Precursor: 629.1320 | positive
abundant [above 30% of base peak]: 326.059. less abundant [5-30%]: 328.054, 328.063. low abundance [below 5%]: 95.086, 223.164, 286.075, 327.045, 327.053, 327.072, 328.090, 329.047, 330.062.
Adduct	[2M+Na]+
Formula	C13H18ClNO3S
Precursor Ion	C26H36Cl2N2NaO6S2+
Rdbe	5
Groups	alcohol, sulfonamide, benzene ring, aryl chloride
Smiles	O=S(=O)(NCC(O)C1CCCC1)c1cccc(Cl)c1
Instrument	Bruker timsTOF Pro 2
Collision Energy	40 eV
Ccs	251.9
